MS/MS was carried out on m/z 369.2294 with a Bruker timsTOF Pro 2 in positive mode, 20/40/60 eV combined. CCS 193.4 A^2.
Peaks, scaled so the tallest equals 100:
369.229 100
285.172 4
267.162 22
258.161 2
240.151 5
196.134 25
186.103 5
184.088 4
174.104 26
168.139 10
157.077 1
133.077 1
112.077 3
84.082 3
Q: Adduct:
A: [M+H]+
Q: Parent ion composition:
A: C21H29N4O2+
Q: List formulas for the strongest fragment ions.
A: 267.162 C16H19N4+, 196.134 C11H18NO2+, 174.104 C10H12N3+
Q: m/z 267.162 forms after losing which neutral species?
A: C5H10O2
Q: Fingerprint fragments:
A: 84.082 = tetrahydropyridinium (piperidine type)
Q: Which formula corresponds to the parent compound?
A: C21H28N4O2
Q: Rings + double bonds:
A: 10
Q: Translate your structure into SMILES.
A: Cc1cc(NC(=O)C2CCCN(C(=O)C(C)(C)C)C2)nn1-c1ccccc1
